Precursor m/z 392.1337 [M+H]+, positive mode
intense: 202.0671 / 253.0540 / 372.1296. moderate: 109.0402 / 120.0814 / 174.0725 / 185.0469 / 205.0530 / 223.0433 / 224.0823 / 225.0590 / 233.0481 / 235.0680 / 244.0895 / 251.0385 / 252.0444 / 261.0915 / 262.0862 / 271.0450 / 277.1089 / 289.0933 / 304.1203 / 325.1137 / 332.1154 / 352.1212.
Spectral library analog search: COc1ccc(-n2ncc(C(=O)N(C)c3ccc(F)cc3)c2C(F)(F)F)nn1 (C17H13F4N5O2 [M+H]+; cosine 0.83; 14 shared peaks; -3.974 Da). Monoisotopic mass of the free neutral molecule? 391.1256. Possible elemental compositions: C18H16F3N5O2 (+2.1 ppm), C13H30NO6PS2 (+3.1 ppm), C14H25Cl2F2N3O3 (+5.9 ppm), C19H22ClN3O4 (-8.8 ppm); 125 CHNOPSFCl formulas within 10 ppm. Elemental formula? C18H16F3N5O2. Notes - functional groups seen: amide; methoxy; benzene ring; pyrazole; trifluoromethyl. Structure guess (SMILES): c1cc(OC)nnc1-n1ncc(C(=O)N(C)c2cccc(C)c2)c1C(F)(F)F. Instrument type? Bruker timsTOF Pro 2. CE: 40 eV. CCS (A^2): 185.6.
